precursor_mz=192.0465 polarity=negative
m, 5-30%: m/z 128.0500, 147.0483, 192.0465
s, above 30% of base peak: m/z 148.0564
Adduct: [M-H]-
Formula: C10H8FNO2
Fragments: 148.0564 C9H7FN-, 147.0483 C9H6FN-, 128.0500 C9H6N-
Neutral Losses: CO2 (carbon dioxide) to 148.0564
Smiles: Cc1cc(F)cc2[nH]c(C(=O)O)cc12
Instrument: Orbitrap ID-X
Collision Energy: merged NCE 20/30/60
